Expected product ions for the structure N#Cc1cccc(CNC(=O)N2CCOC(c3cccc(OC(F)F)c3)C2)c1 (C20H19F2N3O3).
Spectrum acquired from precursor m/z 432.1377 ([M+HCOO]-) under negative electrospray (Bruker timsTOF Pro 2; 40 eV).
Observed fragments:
Mz = [185.0423, 198.0737, 228.0852, 148.0768, 157.0426, 135.0454, 208.0784, 121.0295, 178.0872, 172.0346, 173.0402, 178.0681, 129.0454, 160.0749, 137.0401, 146.0614]
rel = [100, 73, 70, 58, 41, 38, 38, 25, 20, 13, 12, 8, 7, 5, 5, 3]
Ion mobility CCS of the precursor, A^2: 198.9
